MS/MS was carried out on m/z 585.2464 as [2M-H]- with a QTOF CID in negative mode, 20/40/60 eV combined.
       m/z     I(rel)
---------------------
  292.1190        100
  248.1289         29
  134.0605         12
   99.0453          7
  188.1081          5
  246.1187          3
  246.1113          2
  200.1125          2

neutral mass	293.1263
formula	C15H19NO5
fragments	292.1190 C15H18NO5-, 248.1289 C14H18NO3-, 188.1081 C12H14NO-, 134.0605 C8H8NO-, 99.0453 C5H7O2-
rdbe	7
smiles	Cc1c(C(=O)O)cccc1C(=O)NCC1(CO)CCOC1
